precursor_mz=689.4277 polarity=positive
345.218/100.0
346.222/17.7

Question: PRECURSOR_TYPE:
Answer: [2M+H]+
Question: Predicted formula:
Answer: C20H28N2O3
Question: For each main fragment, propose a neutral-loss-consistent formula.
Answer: 345.218 C20H29N2O3+
Question: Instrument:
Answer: Bruker timsTOF Pro 2
Question: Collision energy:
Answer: 20 eV
Question: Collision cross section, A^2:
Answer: 261.7
